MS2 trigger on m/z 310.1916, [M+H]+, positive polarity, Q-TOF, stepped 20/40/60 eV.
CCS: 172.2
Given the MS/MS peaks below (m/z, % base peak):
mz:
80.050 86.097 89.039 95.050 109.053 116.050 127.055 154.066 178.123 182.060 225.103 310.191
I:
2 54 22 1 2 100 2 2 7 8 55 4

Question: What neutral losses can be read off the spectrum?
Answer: C5H11N (piperidine) to 225.103
Question: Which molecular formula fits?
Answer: C19H23N3O
Question: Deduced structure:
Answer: N#Cc1cccc(CNCC(c2ccco2)N2CCCCC2)c1
